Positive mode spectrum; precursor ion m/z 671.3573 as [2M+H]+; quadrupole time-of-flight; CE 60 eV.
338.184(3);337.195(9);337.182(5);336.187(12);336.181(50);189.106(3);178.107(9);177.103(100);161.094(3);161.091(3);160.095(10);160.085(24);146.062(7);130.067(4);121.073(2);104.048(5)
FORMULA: C19H21N5O
PRECURSOR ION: C38H43N10O2+
GROUPS: lactam, nitrile, pyridine
SMILES: c1ccc(C2C(CNc3nc(C)cc(C)c3C#N)CC(=O)N2C)cn1
NAME: 4,6-dimethyl-2-({[(2R,3S)-1-methyl-5-oxo-2-(pyridin-3-yl)pyrrolidin-3-yl]methyl}amino)pyridine-3-carbonitrile
